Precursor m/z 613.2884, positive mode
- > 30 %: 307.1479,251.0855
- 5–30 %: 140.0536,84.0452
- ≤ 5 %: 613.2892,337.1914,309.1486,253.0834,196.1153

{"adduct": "[2M+H]+", "neutral_mass": "306.1402", "formula": "C16H22N2O2S", "precursor_ion": "C32H45N4O4S2+", "fragments": "140.0536 C7H10NS+, 84.0452 C4H6NO+", "rdbe": "7", "groups": "amide, lactam, thioether, benzene ring", "smiles": "Cc1cc(SC(C)(C)C)ccc1NC(=O)C1CCC(=O)N1", "instrument": "Bruker timsTOF Pro 2", "collision_energy": "20/40/60 eV combined", "ccs": "248.5"}
